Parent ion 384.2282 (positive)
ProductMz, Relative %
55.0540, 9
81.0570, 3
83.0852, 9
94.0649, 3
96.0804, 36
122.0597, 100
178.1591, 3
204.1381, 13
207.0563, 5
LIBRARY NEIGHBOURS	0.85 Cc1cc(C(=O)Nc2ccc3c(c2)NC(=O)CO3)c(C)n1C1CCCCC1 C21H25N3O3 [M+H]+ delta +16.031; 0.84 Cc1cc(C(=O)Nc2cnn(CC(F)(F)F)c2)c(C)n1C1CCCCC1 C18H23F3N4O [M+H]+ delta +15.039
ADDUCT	[M+H]+
CANDIDATE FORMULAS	C22H29N3O3 (+0.1 ppm), C12H27F2N9O3 (+1.1 ppm), C14H33N5O5S (+1.8 ppm), C20H34NO4P (-4.2 ppm); 23 CHNOPSFCl formulas within 5 ppm
FORMULA	C22H29N3O3
PRECURSOR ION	C22H30N3O3+
FRAGMENTS	204.1381 C13H18NO+; 178.1591 C12H20N+; 122.0597 C7H8NO+; 96.0804 C6H10N+; 83.0852 C6H11+; 55.0540 C4H7+
SMILES	COc1cc(NC(=O)c2cc(C)n(C3CCCCC3)c2C)ccc1NC(C)=O
INSTRUMENT	Orbitrap ID-X
COLLISION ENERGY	NCE 60%
